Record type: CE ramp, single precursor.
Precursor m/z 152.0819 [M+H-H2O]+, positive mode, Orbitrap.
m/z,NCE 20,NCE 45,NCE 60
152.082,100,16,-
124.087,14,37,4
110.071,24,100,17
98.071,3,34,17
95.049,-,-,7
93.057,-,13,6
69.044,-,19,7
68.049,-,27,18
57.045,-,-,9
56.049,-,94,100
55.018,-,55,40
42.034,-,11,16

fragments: 124.087 C6H10N3+, 110.071 C5H8N3+, 98.071 C4H8N3+, 55.018 C3H3O+
formula: C7H11N3O2
smiles: C(=O)(O)CCc1nnc(C)n1C
